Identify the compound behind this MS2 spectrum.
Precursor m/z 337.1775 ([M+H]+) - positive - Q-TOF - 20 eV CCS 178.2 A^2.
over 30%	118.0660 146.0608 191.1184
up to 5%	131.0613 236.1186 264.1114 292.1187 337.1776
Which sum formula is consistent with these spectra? C18H20N6O
Substructure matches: amide, aniline nitrogen, benzene ring
SMILES: CN(C)C(=O)Cc1ccccc1NCc1nnnn1-c1ccccc1
